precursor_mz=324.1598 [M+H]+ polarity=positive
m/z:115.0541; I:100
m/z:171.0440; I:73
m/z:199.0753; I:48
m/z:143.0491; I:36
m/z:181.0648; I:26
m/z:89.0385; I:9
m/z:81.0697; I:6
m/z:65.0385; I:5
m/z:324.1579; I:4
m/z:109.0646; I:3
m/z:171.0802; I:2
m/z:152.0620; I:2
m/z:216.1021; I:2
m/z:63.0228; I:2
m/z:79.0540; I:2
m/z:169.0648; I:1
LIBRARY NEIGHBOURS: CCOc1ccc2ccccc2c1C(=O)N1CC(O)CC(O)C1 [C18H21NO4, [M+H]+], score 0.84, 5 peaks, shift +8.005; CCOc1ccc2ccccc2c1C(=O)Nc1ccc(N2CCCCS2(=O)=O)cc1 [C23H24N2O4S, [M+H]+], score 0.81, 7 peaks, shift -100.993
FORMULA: C20H21NO3
FRAGMENTS: 199.0753 C13H11O2+; 171.0440 C11H7O2+; 115.0541 C9H7+
GROUPS: amide, benzene ring, furan
SMILES: CCOc1ccc2ccccc2c1C(=O)NC(C)Cc1ccoc1
INSTRUMENT: Orbitrap ID-X, MSn scans merged into one pseudo-MS2
COLLISION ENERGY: stepped or merged NCE 15/20/40/60
